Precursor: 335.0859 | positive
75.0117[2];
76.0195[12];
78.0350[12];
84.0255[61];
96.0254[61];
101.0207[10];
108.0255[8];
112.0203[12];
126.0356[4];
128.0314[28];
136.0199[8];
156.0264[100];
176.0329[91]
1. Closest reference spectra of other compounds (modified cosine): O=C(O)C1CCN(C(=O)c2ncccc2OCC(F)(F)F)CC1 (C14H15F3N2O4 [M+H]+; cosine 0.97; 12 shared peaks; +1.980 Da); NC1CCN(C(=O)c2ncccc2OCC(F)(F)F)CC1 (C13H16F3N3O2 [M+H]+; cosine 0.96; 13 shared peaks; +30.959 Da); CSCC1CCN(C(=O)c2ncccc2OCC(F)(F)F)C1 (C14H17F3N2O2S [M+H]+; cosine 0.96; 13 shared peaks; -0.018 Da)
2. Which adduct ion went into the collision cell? [M+H]+
3. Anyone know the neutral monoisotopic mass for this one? 334.0777
4. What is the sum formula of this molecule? C13H13F3N2O5
5. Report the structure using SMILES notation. O=C(O)C1CN(C(=O)c2ncccc2OCC(F)(F)F)CCO1
6. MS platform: Bruker timsTOF Pro 2
7. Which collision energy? 60 eV
8. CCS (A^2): 165.1
